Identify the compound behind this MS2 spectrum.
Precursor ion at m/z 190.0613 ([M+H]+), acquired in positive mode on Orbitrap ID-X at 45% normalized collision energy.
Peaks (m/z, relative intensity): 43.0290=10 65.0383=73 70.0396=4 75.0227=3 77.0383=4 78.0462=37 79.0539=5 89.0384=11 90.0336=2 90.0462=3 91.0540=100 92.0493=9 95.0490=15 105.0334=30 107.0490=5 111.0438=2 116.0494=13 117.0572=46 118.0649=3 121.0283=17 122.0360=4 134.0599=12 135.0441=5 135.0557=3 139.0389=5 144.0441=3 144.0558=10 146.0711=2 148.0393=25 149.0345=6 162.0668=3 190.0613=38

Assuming [M+H]+, what neutral mass results? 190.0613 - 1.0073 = 189.0540 Da.
Got 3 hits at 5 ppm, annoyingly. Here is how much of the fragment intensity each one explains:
C9H7N3O2 +1.0 ppm, 99%
C4H10F3N3S -3.9 ppm, 52%
C6H11ClF3N +4.3 ppm, 7%
The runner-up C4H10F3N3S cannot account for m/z 105.0334, which C9H7N3O2 explains as C7H5O+.
The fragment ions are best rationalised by C9H7N3O2 (delta +1.0 ppm, RDBE 8).
Identify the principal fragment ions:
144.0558 C8H6N3+, loss of formic acid (or H2O + CO) (CH2O2)
121.0283 C7H5O2+, loss of C2H3N3
107.0490 C7H7O+, loss of C2HN3O
105.0334 C7H5O+, loss of C2H3N3O; benzoyl
95.0490 C6H7O+, loss of C3HN3O
89.0384 C7H5+, loss of C2H3N3O2
79.0539 C6H7+, loss of C3HN3O2
78.0462 C6H6+, loss of C3H2N3O2
77.0383 C6H5+, loss of C3H3N3O2; phenyl
Structure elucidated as O=C(O)c1cccc(-n2ccnn2)c1; its formula is C9H7N3O2.
